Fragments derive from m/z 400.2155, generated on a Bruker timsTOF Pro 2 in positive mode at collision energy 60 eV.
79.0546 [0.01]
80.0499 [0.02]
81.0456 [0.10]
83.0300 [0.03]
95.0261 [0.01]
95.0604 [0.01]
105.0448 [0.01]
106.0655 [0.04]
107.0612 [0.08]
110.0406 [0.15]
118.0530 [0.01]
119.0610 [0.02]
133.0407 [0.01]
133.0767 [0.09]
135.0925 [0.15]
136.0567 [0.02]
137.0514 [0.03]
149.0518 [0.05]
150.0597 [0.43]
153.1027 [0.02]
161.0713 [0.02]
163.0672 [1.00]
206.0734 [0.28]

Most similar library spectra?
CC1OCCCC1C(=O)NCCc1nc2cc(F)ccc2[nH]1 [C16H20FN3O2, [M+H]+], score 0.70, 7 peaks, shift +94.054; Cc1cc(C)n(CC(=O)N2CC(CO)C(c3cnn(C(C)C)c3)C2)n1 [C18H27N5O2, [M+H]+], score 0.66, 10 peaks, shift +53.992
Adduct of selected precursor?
[M+H]+
Monoisotopic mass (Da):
399.2071
What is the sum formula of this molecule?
C21H26FN5O2
What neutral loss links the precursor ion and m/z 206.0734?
C11H18N2O
Best-matching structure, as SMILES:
CC(C)n1nccc1C1OCCCC1C(=O)NCCc1nc2cc(F)ccc2[nH]1
So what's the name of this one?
(2R,3R)-N-[2-(5-fluoro-1H-1,3-benzodiazol-2-yl)ethyl]-2-[1-(propan-2-yl)-1H-pyrazol-5-yl]oxane-3-carboxamide
